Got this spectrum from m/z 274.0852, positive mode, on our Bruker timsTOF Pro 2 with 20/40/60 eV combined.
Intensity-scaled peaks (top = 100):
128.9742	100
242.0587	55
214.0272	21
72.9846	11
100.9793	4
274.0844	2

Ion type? [M+H]+
Q: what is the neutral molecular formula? C12H16ClNO4
Enter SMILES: COCCC1COCCN1C(=O)c1ccc(Cl)o1
